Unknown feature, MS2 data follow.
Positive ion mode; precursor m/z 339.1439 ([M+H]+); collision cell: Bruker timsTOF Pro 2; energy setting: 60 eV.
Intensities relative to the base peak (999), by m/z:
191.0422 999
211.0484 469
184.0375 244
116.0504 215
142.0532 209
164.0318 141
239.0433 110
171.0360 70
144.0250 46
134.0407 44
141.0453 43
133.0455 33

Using [M+H]+, the arithmetic 339.1439 - 1.0073 gives 338.1366 Da for M.
Taking C16H17F3N4O from the 56 candidates at 10 ppm (+3.5 ppm error, RDBE 9).
Fragment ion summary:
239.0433 C11H6F3N2O+, loss of C5H12N2
211.0484 C10H6F3N2+, loss of C6H12N2O
141.0453 C9H5N2+, loss of C7H13F3N2O
Substructure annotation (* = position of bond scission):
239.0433 *C(=O)c1cccc(-n2nccc2C(F)(F)F)c1
211.0484 *c1cccc(-n2nccc2C(F)(F)F)c1
141.0453 *c1cccc(-n2nccc2*)c1
Everything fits NC1CCCN(C(=O)c2cccc(-n3nccc3C(F)(F)F)c2)C1, a C16H17F3N4O molecule.
